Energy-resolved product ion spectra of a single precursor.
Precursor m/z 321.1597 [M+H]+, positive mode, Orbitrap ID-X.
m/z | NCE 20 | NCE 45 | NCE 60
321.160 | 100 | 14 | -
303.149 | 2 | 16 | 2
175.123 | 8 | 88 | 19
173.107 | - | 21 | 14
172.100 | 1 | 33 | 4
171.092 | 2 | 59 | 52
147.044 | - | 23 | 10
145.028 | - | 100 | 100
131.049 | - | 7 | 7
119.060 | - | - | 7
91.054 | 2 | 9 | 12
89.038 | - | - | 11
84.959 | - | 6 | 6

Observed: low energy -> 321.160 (C20H21N2O2+) base peak; high energy -> 145.028 (C9H5O2+) base peak.
1. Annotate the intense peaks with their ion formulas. 303.149 C20H19N2O+, 175.123 C11H15N2+, 173.107 C11H13N2+, 172.100 C11H12N2+, 171.092 C11H11N2+, 147.044 C9H7O2+, 145.028 C9H5O2+, 91.054 C7H7+
2. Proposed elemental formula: C20H20N2O2
3. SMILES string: c12ccccc1cc(C(=O)Nc1ccccc1N1CCCCC1)o2
